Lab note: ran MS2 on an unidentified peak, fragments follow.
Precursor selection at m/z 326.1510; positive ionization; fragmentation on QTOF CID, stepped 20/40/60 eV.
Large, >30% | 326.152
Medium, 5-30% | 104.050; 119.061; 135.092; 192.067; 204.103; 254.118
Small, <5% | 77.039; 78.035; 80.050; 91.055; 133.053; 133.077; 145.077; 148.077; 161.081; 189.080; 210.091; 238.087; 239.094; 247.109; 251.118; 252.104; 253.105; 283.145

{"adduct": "[M+H]+", "formula": "C18H19N3O3", "smiles": "c1ccncc1C12CC(NC(=O)N1C)c1cc(OC)c(C)cc1O2"}
